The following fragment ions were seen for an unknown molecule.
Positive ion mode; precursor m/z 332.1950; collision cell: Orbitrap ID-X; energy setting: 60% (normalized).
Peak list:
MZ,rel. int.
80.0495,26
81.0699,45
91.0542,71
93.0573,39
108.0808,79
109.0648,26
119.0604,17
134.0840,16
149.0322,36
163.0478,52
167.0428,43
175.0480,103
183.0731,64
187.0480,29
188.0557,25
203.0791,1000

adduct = [M+H]+
formula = C16H24F3N3O
smiles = CC1(C)CC(NCc2nc(C(F)(F)F)n3c2CCCC3)CCO1
